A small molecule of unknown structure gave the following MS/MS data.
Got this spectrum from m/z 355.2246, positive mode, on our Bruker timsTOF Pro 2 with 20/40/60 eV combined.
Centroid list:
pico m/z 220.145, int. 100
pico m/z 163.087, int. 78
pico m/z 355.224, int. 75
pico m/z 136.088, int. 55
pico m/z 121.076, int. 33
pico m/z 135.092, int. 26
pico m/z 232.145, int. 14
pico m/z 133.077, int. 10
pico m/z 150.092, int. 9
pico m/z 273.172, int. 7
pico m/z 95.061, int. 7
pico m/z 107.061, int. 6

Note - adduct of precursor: [M+H]+. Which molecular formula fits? C19H26N6O. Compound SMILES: Cc1cnc(NCC2CCC(=O)N(C3CC3)C2c2nccn2C)nc1C.
